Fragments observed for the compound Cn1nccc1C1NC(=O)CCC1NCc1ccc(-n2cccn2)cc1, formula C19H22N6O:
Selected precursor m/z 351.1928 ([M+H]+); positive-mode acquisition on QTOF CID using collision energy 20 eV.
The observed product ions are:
<pre>
- m=157.0766;h=100
- m=178.0979;h=2
- m=251.1295;h=7
- m=334.1671;h=6
- m=351.1930;h=20
</pre>
CCS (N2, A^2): 177.0
